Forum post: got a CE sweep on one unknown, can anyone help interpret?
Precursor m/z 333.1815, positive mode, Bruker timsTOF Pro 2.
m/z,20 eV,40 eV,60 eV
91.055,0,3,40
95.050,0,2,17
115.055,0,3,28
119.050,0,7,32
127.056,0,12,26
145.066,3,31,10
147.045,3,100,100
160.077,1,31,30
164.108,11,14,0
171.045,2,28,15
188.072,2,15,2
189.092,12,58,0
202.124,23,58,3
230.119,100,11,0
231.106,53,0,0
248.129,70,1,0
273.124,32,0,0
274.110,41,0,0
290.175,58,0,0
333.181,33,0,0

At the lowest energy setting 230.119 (C14H16NO2+) is the base peak; at the highest, 147.045 (C9H7O2+) is.
Precursor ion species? [M+H]+. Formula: C18H24N2O4. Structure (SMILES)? CCCOc1ccc(C2NC(=O)NC(C)=C2C(=O)OC(C)C)cc1.
